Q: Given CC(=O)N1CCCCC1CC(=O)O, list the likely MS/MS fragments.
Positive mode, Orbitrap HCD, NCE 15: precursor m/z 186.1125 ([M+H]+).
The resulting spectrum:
126.091 <1000> C7H12NO+ / 168.102 <914> C9H14NO2+ / 186.112 <530> C9H16NO3+ / 144.102 <390> C7H14NO2+ / 84.080 <160> C5H10N+
